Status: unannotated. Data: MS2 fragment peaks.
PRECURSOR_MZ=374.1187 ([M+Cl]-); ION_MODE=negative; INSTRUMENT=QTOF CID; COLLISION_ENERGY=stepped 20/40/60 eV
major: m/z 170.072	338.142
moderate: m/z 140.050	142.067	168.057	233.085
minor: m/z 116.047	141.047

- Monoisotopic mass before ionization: 339.1495
- Chemical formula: C18H18FN5O
- Which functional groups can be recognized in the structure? urea, benzene ring, pyridine, pyrazole, aryl fluoride
- Any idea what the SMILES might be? O=C(NCCc1ccccn1)Nc1ccnn1Cc1ccccc1F
